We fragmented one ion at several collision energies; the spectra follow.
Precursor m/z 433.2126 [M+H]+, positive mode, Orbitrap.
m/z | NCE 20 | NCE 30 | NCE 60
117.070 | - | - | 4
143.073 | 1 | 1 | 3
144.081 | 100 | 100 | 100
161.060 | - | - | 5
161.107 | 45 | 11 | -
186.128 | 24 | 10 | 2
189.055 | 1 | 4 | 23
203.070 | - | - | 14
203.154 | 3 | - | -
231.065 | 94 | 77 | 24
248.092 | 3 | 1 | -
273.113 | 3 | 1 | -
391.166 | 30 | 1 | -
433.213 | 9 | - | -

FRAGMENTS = 391.166 C23H23N2O4+; 231.065 C13H11O4+; 203.070 C12H11O3+; 189.055 C11H9O3+; 161.107 C10H13N2+; 144.081 C10H10N+
FORMULA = C26H28N2O4
SMILES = C(=O)(CCc1cc2c(C)cc(=O)oc2cc1OC(C)C)NCCc1c[nH]c2ccccc12
